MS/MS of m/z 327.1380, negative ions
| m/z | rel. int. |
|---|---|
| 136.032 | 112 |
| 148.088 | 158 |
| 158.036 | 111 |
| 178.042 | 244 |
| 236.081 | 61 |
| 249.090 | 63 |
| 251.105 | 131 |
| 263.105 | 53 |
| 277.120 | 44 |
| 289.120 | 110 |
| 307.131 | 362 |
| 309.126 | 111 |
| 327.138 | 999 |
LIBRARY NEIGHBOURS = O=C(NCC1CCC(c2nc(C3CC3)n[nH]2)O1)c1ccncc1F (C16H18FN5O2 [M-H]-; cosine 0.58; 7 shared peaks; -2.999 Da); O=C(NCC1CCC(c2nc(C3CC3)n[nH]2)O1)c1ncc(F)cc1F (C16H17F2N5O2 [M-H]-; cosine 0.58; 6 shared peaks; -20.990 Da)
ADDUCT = [M-H]-
NEUTRAL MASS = 328.1448
FORMULA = C16H17FN6O
PRECURSOR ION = C16H16FN6O-
FRAGMENTS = 307.131 C16H15N6O-, 251.105 C13H11N6-, 178.042 C8H5FN3O-, 148.088 C8H10N3-, 136.032 C6H3FN3-
SMILES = N#Cc1cnc(NCC2CCC(c3nc(C4CC4)n[nH]3)O2)c(F)c1
INSTRUMENT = Bruker timsTOF Pro 2
COLLISION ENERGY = 20 eV
CCS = 179.8
